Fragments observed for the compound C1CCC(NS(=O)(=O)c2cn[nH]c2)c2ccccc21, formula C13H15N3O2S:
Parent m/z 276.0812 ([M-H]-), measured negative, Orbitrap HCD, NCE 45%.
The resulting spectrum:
67.0296	100	C3H3N2-
129.9837	22	C3H2N2O2S-
81.0327	6
82.0167	6
66.0218	3	C3H2N2-
63.9619	3	O2S-
276.0804	2	C13H14N3O2S-
144.9946	2	C3H3N3O2S-
